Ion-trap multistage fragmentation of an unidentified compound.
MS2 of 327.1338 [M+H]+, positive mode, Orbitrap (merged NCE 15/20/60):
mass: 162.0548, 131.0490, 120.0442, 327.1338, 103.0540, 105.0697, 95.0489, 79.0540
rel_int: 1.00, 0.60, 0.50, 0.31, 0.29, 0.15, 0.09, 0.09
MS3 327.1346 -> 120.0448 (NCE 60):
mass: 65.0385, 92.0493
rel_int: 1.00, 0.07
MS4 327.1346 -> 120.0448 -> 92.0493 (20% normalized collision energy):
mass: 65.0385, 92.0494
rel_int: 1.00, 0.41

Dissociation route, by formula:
C18H19N2O4+ -(C11H13NO3)-> C7H6NO+ -(CO)-> C6H6N+
Chemical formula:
C18H18N2O4
2D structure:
CC(=O)Nc1ccc(C(=O)NCCc2ccc(C(=O)O)cc2)cc1
